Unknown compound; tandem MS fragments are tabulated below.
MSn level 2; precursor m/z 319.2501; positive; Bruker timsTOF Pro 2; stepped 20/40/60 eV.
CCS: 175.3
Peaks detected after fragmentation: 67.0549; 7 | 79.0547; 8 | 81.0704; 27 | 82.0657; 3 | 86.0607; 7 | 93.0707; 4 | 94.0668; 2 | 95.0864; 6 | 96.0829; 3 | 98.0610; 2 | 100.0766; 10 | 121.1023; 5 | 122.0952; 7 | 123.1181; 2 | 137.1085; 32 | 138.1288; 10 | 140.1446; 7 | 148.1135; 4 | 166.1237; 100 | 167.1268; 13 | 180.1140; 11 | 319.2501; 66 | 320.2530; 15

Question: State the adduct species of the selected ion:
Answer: [M+H]+
Question: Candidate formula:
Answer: C18H30N4O
Question: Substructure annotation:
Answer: urea, pyrrolidine, pyrazole
Question: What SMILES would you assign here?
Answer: Cc1nn(C)c(C)c1CCNC(=O)N1CCCC1C1CCCC1
